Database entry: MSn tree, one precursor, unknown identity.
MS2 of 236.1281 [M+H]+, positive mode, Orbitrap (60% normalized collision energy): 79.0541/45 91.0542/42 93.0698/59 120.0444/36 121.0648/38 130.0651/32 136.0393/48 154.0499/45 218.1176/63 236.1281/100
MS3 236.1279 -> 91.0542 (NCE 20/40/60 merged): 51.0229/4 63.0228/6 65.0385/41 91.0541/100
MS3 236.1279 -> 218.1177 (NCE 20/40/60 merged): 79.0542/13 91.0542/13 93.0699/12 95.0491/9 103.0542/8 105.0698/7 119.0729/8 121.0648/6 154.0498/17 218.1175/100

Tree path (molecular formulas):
C13H18NO3+ -(H2O)-> C13H16NO2+
- Based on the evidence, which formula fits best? C13H17NO3
- Deduced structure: CC(C)C1CCc2[nH]c(=O)c(C(=O)O)cc2C1
